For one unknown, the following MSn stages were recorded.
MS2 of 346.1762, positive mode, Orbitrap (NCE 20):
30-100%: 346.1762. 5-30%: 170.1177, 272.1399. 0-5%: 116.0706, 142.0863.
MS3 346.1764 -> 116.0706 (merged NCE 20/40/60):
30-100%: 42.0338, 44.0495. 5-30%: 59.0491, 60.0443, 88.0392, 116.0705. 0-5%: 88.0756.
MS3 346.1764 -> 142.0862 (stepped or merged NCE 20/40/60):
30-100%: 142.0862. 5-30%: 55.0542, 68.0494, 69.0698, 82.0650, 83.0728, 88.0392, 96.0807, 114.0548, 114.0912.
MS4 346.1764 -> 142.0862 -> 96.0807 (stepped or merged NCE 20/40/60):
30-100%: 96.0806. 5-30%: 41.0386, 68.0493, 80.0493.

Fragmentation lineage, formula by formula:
C18H24N3O4+ -(C13H14N2O2)-> C5H10NO2+
C18H24N3O4+ -(C11H12N2O2)-> C7H12NO2+ -(CH2O2)-> C6H10N+
ADDUCT: [M+H]+
FORMULA: C18H23N3O4
SMILES: CCOC(=O)CN1CCC(N2CC(=O)N(c3ccccc3)C2=O)CC1
